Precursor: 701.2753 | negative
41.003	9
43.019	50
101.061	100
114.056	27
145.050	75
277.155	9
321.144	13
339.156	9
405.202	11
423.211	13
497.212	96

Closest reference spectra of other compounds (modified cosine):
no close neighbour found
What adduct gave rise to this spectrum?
[M+HCOO]-
Anyone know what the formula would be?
C30H44N2O14
Fragmentation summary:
497.212 C23H33N2O10-, 145.050 C6H9O4-, 114.056 C5H8NO2-, 101.061 C5H9O2-, 43.019 C2H3O-
Substance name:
amyloid P-IN-1
2D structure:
O=C(OCOC(=O)C1CCCN1C(=O)CCCCC(=O)N1CCCC1C(=O)OCOC(=O)OC1CCOCC1)OC1CCOCC1
Instrument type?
Orbitrap ID-X, MSn scans merged into one pseudo-MS2
Energy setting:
merged NCE 15/20/40/60
